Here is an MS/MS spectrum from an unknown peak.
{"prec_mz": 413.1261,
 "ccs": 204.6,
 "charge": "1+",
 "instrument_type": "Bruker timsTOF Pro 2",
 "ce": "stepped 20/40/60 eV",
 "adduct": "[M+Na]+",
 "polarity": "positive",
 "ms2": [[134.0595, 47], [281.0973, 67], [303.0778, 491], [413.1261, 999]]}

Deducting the [M+Na]+ adduct from the precursor gives 413.1261 - 22.9892 = 390.1369 Da.
Taking C18H22N4O4S from the 139 candidates at 10 ppm (+1.8 ppm error, RDBE 10).
Sub-formulas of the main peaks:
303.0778 C13H16N2NaO3S+, loss of C5H6N2O
134.0595 C8H8NO+, loss of C10H14N3NaO3S
The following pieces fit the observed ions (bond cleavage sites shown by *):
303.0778 *C1(NS(=O)(=O)c2ccc(C(=O)NC)cc2)CCCC1
134.0595 *c1ccc(C(=O)NC)cc1
Our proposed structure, CNC(=O)c1ccc(S(=O)(=O)NC2(c3noc(C4CC4)n3)CCCC2)cc1, matches the formula C18H22N4O4S.
